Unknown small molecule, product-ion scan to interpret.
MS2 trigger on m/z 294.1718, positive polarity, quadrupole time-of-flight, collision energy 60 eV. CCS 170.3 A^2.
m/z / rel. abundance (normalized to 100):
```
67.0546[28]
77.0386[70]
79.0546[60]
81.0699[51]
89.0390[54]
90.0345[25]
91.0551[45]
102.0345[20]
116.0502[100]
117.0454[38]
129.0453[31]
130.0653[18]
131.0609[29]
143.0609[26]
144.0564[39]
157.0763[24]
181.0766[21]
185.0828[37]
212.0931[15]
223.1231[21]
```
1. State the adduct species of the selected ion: [M+H]+
2. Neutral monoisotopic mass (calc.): 293.1640
3. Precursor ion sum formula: C17H20N5+
4. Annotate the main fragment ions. 212.0931 C11H10N5+, 185.0828 C10H9N4+, 91.0551 C7H7+, 81.0699 C6H9+, 79.0546 C6H7+, 77.0386 C6H5+, 67.0546 C5H7+
5. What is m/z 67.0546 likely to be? C5H7+
6. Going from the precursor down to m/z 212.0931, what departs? C6H10
7. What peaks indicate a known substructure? 77.0386 = phenyl
8. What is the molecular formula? C17H19N5
9. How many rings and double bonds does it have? 11
10. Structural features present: aniline nitrogen, benzene ring, pyrrolidine
11. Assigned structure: Cc1nnc2c3ccccc3c(N3CC4CCCC4C3)nn12
